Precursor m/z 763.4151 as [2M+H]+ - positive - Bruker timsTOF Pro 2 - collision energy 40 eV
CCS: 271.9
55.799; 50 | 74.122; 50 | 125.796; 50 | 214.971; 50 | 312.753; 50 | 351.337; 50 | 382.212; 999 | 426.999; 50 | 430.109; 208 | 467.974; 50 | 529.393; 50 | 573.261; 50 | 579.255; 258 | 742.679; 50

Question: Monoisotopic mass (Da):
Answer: 381.2052
Question: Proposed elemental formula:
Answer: C22H27N3O3
Question: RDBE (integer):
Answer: 11
